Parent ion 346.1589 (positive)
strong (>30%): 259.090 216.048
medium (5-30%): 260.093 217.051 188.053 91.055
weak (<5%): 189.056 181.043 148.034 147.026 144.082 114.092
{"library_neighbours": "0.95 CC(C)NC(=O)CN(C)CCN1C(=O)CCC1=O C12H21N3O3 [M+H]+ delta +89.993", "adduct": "[M+H]+", "formula": "C18H23N3O2S", "precursor_ion": "C18H24N3O2S+", "smiles": "C(c1ccccc1)c1nc(C)c(C(=O)NCCN2CCOCC2)s1", "instrument": "Bruker timsTOF Pro 2", "collision_energy": "40 eV", "ccs": "189.9"}
